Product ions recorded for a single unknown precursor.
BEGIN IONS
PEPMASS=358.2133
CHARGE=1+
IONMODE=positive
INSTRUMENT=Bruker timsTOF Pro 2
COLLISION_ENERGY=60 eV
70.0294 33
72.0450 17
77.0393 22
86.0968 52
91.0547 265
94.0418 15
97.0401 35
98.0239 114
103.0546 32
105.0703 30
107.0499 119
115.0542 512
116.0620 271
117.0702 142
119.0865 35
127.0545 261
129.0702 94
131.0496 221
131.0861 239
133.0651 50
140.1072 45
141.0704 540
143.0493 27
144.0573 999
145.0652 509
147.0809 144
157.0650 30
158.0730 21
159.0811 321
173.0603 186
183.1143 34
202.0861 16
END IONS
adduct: [M+H]+
formula: C20H27N3O3
smiles: C(=O)(CCNC(=O)N1CC=C(c2ccc(O)cc2)CC1)NC1CCCC1
name: N-cyclopentyl-3-{[4-(4-hydroxyphenyl)-1,2,3,6-tetrahydropyridine-1-carbonyl]amino}propanamide
